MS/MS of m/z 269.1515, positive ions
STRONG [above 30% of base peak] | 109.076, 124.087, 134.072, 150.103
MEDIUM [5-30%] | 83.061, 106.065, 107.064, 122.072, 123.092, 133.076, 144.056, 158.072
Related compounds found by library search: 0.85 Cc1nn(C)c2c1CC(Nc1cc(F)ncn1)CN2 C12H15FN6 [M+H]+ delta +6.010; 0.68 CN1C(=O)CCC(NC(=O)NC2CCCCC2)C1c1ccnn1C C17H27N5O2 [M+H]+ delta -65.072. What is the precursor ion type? [M+H]+. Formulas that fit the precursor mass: C12H25ClO4 (+0.3 ppm), C14H16N6 (+2.2 ppm), C13H20F4O (-3.0 ppm), C8H18F2N6O2 (-6.4 ppm), C18H20O2 (-7.9 ppm); 17 CHNOPSFCl formulas within 10 ppm. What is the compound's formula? C14H16N6. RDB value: 10. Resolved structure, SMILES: Cc1nn(C)c2c1CC(Nc1ncccc1C#N)CN2. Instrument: Bruker timsTOF Pro 2. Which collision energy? 40 eV. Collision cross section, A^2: 161.2.
